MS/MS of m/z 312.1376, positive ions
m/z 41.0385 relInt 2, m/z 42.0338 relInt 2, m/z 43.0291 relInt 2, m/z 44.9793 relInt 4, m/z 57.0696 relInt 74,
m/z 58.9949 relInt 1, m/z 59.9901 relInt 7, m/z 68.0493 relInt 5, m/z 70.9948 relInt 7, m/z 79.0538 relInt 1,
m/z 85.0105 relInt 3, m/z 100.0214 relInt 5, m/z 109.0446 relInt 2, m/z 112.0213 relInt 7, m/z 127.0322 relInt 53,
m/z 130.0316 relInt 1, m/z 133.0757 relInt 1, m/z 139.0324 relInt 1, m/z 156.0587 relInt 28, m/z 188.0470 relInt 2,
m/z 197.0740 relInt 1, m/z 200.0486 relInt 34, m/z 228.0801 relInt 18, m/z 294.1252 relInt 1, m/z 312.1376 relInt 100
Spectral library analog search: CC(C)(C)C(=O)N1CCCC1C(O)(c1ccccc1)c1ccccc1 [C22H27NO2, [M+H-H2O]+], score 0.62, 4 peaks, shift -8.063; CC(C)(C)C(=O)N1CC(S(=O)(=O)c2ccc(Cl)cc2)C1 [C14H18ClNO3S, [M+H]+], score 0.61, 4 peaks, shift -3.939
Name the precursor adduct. [M+H]+
Assigned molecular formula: C14H21N3O3S
Label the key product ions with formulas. 200.0486 C7H10N3O2S+, 127.0322 C5H7N2S+, 57.0696 C4H9+
From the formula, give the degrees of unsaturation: 6
Which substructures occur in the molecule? amide; carbamate; thiazole
Give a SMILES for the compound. CCOC(=O)N1CCc2nc(NC(=O)C(C)(C)C)sc2C1
Instrument: Orbitrap ID-X, MSn scans merged into one pseudo-MS2
CE: stepped or merged NCE 20/40/45/60
